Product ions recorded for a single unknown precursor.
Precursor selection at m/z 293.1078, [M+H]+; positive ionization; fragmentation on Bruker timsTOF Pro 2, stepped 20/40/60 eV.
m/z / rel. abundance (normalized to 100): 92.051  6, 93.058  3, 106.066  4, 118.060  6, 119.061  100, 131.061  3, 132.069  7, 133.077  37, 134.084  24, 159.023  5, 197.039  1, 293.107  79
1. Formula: C13H16N4O2S
2. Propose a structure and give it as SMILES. CCn1cc(S(=O)(=O)Nc2cccnc2C2CC2)cn1
